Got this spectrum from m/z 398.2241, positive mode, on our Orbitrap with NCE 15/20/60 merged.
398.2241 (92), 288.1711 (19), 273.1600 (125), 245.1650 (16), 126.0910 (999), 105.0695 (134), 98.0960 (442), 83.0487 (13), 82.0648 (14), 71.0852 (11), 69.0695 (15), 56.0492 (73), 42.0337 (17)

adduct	[M+H]+
formula	C23H28FN3O2
fragments	273.1600 C16H21N2O2+, 126.0910 C7H12NO+, 105.0695 C8H9+, 98.0960 C6H12N+, 56.0492 C3H6N+
groups	amide; urea; benzene ring; piperidine; aryl fluoride
smiles	Cc1ccc(CNC(=O)C2(C)CCN(C(=O)Nc3ccc(C)c(F)c3)CC2)cc1
name	N1-(3-FLUORO-4-METHYLPHENYL)-4-METHYL-N4-[(4-METHYLPHENYL)METHYL]PIPERIDINE-1,4-DICARBOXAMIDE
